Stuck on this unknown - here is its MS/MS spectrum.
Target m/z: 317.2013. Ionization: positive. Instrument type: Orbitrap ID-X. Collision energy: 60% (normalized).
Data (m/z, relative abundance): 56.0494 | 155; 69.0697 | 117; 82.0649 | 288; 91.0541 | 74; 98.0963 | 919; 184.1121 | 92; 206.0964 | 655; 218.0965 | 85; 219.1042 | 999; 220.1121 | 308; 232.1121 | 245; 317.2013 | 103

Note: [M+H]+ assumed; M = 317.2013 - 1.0073 = 316.1940 Da.
Note: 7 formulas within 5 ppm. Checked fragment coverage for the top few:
C22H24N2 +0.2 ppm, 100%
C14H25F5N2 +0.7 ppm, 88%
C12H22F2N8 +1.5 ppm, 75%
C14H28N4O2S +2.3 ppm, 39%
C19H25FN2O -3.4 ppm, 42%
Preferred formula C22H24N2 -- +0.2 ppm, RDBE 12, strongest fragment support.
Subformula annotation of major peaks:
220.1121 C16H14N+, loss of C6H11N
219.1042 C16H13N+, loss of C6H12N
206.0964 C15H12N+, loss of C7H13N
98.0963 C6H12N+, loss of C16H13N
82.0649 C5H8N+, loss of C17H17N
Here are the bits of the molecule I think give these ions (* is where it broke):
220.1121 *Cc1cc(-c2ccccc2)nc2ccccc12
219.1042 *Cc1cc(-c2ccccc2)nc2ccccc12
206.0964 *c1cc(-c2ccccc2)nc2ccccc12
98.0963 *CC1CCNCC1
Hit: Pipequaline, C22H24N2, c1ccc(-c2cc(CCC3CCNCC3)c3ccccc3n2)cc1
Chemical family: Organoheterocyclic compounds > Quinolines and derivatives > Phenylquinolines
